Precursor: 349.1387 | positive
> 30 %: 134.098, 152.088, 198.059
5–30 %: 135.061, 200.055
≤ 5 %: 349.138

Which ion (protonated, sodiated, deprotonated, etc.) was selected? [M+H]+. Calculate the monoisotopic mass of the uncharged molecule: 348.1308. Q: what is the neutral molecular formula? C18H21FN2O2S. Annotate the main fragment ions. 198.059 C9H12NO2S+; 152.088 C9H11FN+; 135.061 C9H8F+. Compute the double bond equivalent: 9. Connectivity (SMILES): CNS(=O)(=O)c1ccc(C(C)NC2(c3cccc(F)c3)CC2)cc1. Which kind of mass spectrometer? Bruker timsTOF Pro 2. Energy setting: 20 eV. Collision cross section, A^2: 185.9.
